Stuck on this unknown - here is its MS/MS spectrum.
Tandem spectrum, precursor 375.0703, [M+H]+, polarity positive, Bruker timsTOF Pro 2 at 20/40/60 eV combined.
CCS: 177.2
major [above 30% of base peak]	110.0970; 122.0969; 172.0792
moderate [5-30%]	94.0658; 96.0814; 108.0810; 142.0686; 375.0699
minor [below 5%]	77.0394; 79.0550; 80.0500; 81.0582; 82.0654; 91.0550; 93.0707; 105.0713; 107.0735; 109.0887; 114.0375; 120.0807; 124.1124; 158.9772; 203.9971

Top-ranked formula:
C16H20Cl2N2O2S
Enter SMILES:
O=C(Cc1c(Cl)cccc1Cl)N=S1(=O)CCCC2(CCCN2)C1
